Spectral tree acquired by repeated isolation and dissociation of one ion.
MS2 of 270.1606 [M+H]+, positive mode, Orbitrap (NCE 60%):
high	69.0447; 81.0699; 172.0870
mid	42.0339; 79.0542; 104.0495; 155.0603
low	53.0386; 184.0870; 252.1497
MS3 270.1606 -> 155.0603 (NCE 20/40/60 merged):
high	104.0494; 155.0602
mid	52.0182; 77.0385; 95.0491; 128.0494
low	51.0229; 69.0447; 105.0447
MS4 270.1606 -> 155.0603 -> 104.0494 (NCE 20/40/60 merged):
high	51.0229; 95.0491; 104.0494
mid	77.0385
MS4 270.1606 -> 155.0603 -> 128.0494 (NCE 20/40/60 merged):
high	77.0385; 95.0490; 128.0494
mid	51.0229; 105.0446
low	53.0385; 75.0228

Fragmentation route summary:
C16H20N3O+ -(C6H13NO)-> C10H7N2+ -(C3HN)-> C7H6N+
C16H20N3O+ -(C6H13NO)-> C10H7N2+ -(CHN)-> C9H6N+
Q: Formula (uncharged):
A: C16H19N3O
Q: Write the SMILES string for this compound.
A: OC1CCCCC1Nc1ccnc(-c2ccccc2)n1
Q: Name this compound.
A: (1S,2S)-2-[(2-phenylpyrimidin-4-yl)amino]cyclohexan-1-ol
